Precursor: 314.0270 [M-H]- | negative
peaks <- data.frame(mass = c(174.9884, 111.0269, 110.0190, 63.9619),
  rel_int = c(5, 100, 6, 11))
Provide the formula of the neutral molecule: C11H13N3O4S2. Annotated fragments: 111.0269 C6H7S-; 110.0190 C6H6S-; 63.9619 O2S-. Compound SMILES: Cc1cc(S(=O)(=O)Nc2cnn(CC(=O)O)c2)c(C)s1. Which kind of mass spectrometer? Orbitrap ID-X. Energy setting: 60% (normalized).
